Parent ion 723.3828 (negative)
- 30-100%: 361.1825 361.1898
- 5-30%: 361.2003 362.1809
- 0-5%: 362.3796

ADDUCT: [2M-H]-
FORMULA: C18H26N4O4
PRECURSOR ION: C36H51N8O8-
RDBE: 8
INSTRUMENT: Bruker timsTOF Pro 2
COLLISION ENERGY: 40 eV
CCS: 277.6
